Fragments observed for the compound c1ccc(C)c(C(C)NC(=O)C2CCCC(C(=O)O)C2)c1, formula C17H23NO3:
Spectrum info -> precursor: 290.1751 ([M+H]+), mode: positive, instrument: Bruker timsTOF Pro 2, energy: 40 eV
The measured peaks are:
81.070   7 (C6H9+)
83.086   6 (C6H11+)
91.055   19 (C7H7+)
103.054   5 (C8H7+)
104.062   3 (C8H8+)
108.081   2 (C7H10N+)
109.065   3 (C7H9O+)
117.070   15 (C9H9+)
119.086   100 (C9H11+)
126.092   16 (C7H12NO+)
154.087   4 (C8H12NO2+)
Collision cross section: 171.5
